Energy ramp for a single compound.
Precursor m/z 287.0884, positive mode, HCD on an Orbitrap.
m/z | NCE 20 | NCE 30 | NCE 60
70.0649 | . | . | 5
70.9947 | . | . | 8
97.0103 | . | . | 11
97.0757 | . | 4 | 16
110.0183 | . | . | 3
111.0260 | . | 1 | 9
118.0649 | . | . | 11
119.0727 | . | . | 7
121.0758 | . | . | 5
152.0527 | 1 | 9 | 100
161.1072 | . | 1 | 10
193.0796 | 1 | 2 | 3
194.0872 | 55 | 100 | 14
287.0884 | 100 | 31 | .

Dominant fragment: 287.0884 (C12H19N2O2S2+) at low energy, 152.0527 (C8H10NS+) at high energy.
adduct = [M+H-H2O]+
formula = C12H20N2O3S2
smiles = CCS(=O)(=O)N1CCN(CC(O)c2cccs2)CC1
